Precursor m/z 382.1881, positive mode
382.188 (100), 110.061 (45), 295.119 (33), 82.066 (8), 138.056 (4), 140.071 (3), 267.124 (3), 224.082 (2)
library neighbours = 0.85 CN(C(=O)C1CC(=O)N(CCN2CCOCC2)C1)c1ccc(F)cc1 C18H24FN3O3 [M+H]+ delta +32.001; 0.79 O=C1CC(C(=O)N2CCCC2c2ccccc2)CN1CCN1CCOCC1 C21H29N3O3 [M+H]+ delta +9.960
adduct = [M+H]+
formula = C20H23N5O3
fragments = 295.119 C16H15N4O2+, 140.071 C7H10NO2+, 138.056 C7H8NO2+, 110.061 C6H8NO+, 82.066 C5H8N+
neutral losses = C4H9NO (morpholine) to 295.119
groups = lactam, tertiary amine, benzene ring, indole, morpholine
smiles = O=C1CC(c2nc(-c3cccc4[nH]ccc34)no2)CN1CCN1CCOCC1
instrument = Bruker timsTOF Pro 2
collision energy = 20/40/60 eV combined
ccs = 184.3
